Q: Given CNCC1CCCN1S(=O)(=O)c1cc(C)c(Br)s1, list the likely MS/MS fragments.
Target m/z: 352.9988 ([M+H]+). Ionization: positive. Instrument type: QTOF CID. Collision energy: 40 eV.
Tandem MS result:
faint (below 5%)	96.083	267.911
moderate (5-30%)	84.081	96.004	98.098	130.949	162.922
intense (above 30% of base peak)	174.922	190.916	238.884
